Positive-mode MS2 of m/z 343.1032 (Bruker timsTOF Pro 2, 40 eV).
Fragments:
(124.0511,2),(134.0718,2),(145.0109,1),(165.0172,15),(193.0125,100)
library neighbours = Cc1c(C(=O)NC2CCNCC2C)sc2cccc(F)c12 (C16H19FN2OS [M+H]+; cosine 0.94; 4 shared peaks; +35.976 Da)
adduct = [M+H]+
candidate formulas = C12H19FO10 (-0.9 ppm), C15H20FN2O2PS (-2.3 ppm), C17H15FN4OS (+2.5 ppm), C7H19ClF3N6O2P (+3.4 ppm), C15H17F2N2O3P (+4.2 ppm); 88 CHNOPSFCl formulas within 10 ppm
formula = C17H15FN4OS
fragments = 193.0125 C10H6FOS+, 165.0172 C9H6FS+
groups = amide, nitrile, benzene ring, thiophene, pyrazole, aryl fluoride
smiles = Cc1cc(NC(=O)c2sc3ccc(F)cc3c2C)n(CCC#N)n1
